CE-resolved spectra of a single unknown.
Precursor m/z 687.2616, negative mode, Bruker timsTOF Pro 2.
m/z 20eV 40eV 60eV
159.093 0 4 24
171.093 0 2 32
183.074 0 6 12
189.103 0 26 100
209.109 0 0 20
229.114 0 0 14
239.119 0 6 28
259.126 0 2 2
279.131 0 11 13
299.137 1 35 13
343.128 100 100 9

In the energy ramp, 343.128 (C16H18F3N2O3-) starts as the base peak and 189.103 (C11H13N2O-) ends as it.
Question: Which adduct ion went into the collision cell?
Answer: [2M-H]-
Question: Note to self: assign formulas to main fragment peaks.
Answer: 343.128 C16H18F3N2O3-; 299.137 C15H18F3N2O-; 239.119 C15H15N2O-; 209.109 C14H13N2-; 189.103 C11H13N2O-; 183.074 C9H9F2N2-; 171.093 C11H11N2-
Question: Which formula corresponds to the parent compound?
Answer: C16H19F3N2O3
Question: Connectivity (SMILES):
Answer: O=C(O)c1cccnc1N1CCC(C(F)(F)F)C2(CCOCC2)C1
